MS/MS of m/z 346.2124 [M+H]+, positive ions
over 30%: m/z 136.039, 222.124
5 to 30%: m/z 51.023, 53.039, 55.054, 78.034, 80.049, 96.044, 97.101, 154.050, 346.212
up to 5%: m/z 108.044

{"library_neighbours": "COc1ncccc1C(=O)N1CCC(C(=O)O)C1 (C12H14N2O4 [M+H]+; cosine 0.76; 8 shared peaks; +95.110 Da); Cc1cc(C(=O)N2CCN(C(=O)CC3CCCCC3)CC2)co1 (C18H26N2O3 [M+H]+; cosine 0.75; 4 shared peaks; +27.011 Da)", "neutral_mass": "345.2052", "formula": "C19H27N3O3", "fragments": "222.124 C11H16N3O2+, 136.039 C7H6NO2+, 55.054 C4H7+", "groups": "amide, methoxy, pyridine, piperazine", "smiles": "C(C(=O)N1CCN(C(=O)c2cccnc2OC)CC1)C1CCCCC1", "instrument": "Orbitrap ID-X, MSn scans merged into one pseudo-MS2", "collision_energy": "NCE 20/30/40/60 merged"}
